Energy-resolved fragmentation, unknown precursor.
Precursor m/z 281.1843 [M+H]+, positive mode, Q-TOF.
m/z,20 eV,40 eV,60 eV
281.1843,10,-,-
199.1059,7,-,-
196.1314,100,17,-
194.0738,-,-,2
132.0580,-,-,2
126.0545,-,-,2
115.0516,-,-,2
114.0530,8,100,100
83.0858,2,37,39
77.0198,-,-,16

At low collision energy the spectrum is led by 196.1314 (C9H17F3N+); at high energy, 114.0530 (C3H7F3N+) takes over.
{"fragments": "196.1314 C9H17F3N+; 114.0530 C3H7F3N+; 83.0858 C6H11+; 77.0198 C3H3F2+", "formula": "C13H23F3N2O", "smiles": "CCC(N)C(=O)N(CCC(F)(F)F)C1CCCCC1"}
